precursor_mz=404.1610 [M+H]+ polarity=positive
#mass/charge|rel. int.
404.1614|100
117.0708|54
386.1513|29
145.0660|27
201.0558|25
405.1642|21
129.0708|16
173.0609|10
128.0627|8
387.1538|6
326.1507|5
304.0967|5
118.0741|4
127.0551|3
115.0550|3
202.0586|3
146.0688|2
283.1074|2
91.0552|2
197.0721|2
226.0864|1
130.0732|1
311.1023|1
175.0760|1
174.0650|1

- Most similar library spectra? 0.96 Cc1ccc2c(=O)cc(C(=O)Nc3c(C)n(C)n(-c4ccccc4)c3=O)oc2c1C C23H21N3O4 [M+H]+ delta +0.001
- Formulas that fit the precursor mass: C23H21N3O4 (+1.3 ppm), C15H22F5N3O4 (+1.7 ppm), C10H23ClF5N7O2 (+3.8 ppm), C16H23F6N3S (+5.0 ppm), C15H23ClF5N5 (-6.2 ppm); 125 CHNOPSFCl formulas within 10 ppm
- Neutral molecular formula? C23H21N3O4
- Which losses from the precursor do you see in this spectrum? H2O (water) to 386.1513
- Rings/DBs: 15
- Detected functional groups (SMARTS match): amide; benzene ring; pyrazole
- In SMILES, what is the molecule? Cc1cc(C)c2oc(C(=O)Nc3c(C)n(C)n(-c4ccccc4)c3=O)cc(=O)c2c1
- Instrument: Bruker timsTOF Pro 2
- Collision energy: 20/40/60 eV combined
- CCS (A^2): 202.0
